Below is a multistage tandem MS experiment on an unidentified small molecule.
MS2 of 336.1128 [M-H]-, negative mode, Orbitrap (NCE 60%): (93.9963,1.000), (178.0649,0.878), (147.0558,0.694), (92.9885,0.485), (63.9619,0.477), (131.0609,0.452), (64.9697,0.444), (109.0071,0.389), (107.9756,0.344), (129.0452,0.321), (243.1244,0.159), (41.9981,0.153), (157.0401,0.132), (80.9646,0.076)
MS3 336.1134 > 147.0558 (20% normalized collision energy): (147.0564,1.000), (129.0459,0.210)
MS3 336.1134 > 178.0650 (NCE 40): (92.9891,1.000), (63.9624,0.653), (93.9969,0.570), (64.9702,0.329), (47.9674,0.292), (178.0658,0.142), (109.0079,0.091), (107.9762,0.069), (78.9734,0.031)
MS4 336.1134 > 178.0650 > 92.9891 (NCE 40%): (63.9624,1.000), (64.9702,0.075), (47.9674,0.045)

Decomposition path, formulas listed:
C14H18N5O3S- -(C9H6N2O)-> C5H12N3O2S- -(C4H9N2)-> CH3NO2S-
Best-fit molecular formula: C14H19N5O3S. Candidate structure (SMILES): CNS(=O)(=O)N1CCN(C(=O)Cc2c[nH]c3ncccc23)CC1.
